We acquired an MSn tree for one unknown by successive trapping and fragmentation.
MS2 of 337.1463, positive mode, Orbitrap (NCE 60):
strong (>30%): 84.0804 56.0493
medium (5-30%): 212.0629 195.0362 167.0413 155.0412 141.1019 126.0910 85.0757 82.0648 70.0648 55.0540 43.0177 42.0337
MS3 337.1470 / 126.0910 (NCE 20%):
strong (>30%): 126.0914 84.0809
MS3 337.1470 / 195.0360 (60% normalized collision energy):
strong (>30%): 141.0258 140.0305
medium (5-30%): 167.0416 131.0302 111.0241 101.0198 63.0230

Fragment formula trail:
C16H19F2N4O2+, minus C9H7F2N3O gives C7H12NO+
C16H19F2N4O2+, minus C7H14N2O gives C9H5F2N2O+
{"adduct": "[M+H]+", "formula": "C16H18F2N4O2", "smiles": "CC(=O)N1CCC(NC(=O)Cn2cnc3cc(F)c(F)cc32)CC1"}
